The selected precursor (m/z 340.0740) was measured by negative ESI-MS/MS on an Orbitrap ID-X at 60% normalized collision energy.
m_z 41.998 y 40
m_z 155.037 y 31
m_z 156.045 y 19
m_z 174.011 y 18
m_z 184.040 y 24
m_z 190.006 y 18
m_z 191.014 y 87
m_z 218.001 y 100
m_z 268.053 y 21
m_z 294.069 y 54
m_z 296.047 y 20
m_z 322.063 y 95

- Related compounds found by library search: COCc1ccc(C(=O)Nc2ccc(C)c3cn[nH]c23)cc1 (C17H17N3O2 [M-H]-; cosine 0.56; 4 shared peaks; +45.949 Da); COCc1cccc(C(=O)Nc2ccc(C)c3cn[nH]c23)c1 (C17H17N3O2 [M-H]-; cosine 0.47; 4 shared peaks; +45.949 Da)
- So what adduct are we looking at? [M-H]-
- Possible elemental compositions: C11H20ClN3O5S (+0.2 ppm), C10H20N3O6PS (+0.7 ppm), C14H17Cl2N5O (+0.8 ppm), C19H16ClNO3 (-1.7 ppm), C12H16ClN7OS (-3.8 ppm); 46 CHNOPSFCl formulas within 5 ppm
- So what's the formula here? C19H16ClNO3
- Can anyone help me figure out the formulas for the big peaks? 322.063 C19H13ClNO2-, 294.069 C18H13ClNO-, 218.001 C11H5ClNO2-
- NEUTRAL_LOSSES: H2O (water) to 322.063
- Telltale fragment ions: 41.998 = cyanate
- What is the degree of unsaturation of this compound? 12
- Detected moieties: amide, alcohol, benzene ring, furan, aryl chloride
- Predicted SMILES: c1(-c2ccc(CO)o2)ccc(NC(=O)c2cccc(C)c2)cc1Cl
